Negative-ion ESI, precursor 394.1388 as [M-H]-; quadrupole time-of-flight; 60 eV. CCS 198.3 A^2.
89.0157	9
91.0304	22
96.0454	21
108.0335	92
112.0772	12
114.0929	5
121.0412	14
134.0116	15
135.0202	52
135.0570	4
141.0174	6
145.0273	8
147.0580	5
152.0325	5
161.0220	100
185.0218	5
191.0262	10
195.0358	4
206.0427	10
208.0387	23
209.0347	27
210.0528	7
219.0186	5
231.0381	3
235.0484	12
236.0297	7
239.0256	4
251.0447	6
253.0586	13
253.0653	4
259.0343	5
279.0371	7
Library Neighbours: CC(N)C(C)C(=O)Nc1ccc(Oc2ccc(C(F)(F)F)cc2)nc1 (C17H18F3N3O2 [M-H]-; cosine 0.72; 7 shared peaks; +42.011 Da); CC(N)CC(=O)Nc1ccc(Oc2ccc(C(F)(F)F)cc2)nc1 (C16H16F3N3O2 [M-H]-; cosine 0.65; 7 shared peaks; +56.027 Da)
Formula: C19H20F3N3O3
Fragments: 209.0347 C12H5N2O2-; 208.0387 C11H5F3N-; 161.0220 C7H4F3O-; 135.0202 C6H3N2O2-; 134.0116 C6H2N2O2-; 108.0335 C5H4N2O-; 96.0454 C5H6NO-; 91.0304 C5H3N2-
Groups: alcohol; urea; benzene ring; pyridine; trifluoromethyl
Smiles: C(F)(F)(F)c1ccc(Oc2ccc(NC(=O)N(C)CC3CC(O)C3)cn2)cc1
